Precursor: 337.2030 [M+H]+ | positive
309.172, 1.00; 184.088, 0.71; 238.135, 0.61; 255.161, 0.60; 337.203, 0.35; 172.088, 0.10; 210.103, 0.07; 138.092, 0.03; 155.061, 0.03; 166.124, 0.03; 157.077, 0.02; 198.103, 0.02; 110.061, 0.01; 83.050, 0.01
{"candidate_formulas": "C20H24N4O (+2.1 ppm), C15H24F4N4 (+6.0 ppm), C19H28O5 (+6.1 ppm), C15H30FN2O3P (-6.2 ppm); 25 CHNOPSFCl formulas within 10 ppm", "formula": "C20H24N4O", "fragments": "309.172 C18H21N4O+, 255.161 C15H19N4+, 238.135 C15H16N3+, 210.103 C13H12N3+, 184.088 C11H10N3+, 172.088 C10H10N3+", "neutral_losses": "C2H4 (ethylene) to 309.172", "smiles": "O=C(NC1CCN(c2ccnc(-c3ccccc3)n2)CC1)C1CCC1", "instrument": "Bruker timsTOF Pro 2", "collision_energy": "40 eV", "ccs": "190.7"}
